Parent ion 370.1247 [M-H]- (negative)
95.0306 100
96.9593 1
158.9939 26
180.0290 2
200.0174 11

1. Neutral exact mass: 371.1315
2. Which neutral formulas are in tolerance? C16H22FN3O4S (+1.3 ppm), C13H23F2N3O5S (-1.8 ppm), C16H19F2N3O5 (+7.3 ppm), C21H22FNO2S (-9.6 ppm); 92 CHNOPSFCl formulas within 10 ppm
3. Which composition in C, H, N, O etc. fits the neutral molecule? C16H22FN3O4S
4. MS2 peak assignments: 158.9939 C6H4FO2S-, 95.0306 C6H4F-
5. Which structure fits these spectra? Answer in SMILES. CCN(C)C(=O)CNC(=O)C1CCCN1S(=O)(=O)c1ccc(F)cc1
6. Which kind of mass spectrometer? Bruker timsTOF Pro 2
7. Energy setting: 60 eV
8. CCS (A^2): 180.1
